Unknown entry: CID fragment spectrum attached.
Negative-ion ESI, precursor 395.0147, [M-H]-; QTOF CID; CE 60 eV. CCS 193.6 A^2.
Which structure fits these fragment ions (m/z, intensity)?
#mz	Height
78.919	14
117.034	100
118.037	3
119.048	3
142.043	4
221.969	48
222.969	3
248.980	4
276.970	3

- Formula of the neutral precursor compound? C18H13BrN4O2
- Structure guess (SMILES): c1ccc2oc(C(=O)NCc3nc(-c4ccc(Br)cc4)n[nH]3)cc2c1
- Name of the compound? N-{[3-(4-bromophenyl)-1H-1,2,4-triazol-5-yl]methyl}-1-benzofuran-2-carboxamide
